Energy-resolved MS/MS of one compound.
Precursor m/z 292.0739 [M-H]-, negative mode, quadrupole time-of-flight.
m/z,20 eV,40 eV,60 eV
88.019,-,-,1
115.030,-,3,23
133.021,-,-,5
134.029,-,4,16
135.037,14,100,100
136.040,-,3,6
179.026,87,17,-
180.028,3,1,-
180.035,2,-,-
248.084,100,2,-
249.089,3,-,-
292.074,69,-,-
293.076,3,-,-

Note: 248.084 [C12H11FN3O2-] is the top peak at low CE, replaced by 135.037 [C7H4FN2-] once the energy is high.
1. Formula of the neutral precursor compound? C13H12FN3O4
2. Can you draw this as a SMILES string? O=C(O)C1COCCN1C(=O)c1cc(F)cc2[nH]cnc12
3. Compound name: 4-(6-fluoro-1H-1,3-benzodiazole-4-carbonyl)morpholine-3-carboxylic acid
